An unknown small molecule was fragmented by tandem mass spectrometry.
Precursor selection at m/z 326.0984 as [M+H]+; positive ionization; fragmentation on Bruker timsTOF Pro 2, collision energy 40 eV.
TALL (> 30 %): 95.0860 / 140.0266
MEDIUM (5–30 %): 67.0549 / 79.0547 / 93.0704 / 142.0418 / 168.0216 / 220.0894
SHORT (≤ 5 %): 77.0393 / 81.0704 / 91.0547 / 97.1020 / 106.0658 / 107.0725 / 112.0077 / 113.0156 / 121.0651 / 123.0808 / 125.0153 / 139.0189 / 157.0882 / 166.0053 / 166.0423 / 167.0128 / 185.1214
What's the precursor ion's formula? C16H21ClNO2S+
What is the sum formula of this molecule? C16H20ClNO2S
What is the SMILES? CS(=O)Cc1cc(NC(=O)CC2=CCCCC2)ccc1Cl
